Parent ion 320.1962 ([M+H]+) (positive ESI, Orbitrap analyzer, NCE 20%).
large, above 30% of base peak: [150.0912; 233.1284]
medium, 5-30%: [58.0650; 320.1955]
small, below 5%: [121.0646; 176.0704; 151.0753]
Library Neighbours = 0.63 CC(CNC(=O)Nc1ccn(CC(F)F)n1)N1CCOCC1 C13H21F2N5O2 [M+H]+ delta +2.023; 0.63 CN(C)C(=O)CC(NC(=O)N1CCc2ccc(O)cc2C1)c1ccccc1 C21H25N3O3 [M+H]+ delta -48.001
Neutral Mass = 319.1896
Formula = C17H25N3O3
Fragments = 233.1284 C13H17N2O2+; 150.0912 C9H12NO+; 58.0650 C3H8N+
Neutral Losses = C4H9NO (morpholine) to 233.1284
Smiles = COc1ccccc1C(CNC(=O)NC1CC1)N1CCOCC1
